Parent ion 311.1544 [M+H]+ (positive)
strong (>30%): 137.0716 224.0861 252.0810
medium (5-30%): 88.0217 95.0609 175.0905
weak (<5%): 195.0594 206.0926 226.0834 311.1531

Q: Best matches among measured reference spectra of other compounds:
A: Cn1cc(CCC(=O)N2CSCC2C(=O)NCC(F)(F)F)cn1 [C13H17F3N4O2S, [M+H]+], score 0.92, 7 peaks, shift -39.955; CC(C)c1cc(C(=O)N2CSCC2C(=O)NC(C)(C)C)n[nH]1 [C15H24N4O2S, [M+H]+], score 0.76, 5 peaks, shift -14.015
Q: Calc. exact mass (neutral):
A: 310.1463
Q: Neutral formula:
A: C14H22N4O2S
Q: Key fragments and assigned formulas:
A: 252.0810 C11H14N3O2S+; 224.0861 C10H14N3OS+; 206.0926 C10H12N3O2+; 195.0594 C9H11N2OS+; 175.0905 C7H15N2OS+; 137.0716 C7H9N2O+; 95.0609 C5H7N2+; 88.0217 C3H6NS+
Q: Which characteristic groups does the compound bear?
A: amide; thioether; pyrazole
Q: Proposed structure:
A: n1(C)cc(CCC(=O)N2CSCC2C(=O)N(C)CC)cn1
Q: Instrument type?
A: Bruker timsTOF Pro 2
Q: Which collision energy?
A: 20 eV
Q: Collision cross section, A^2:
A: 170.4
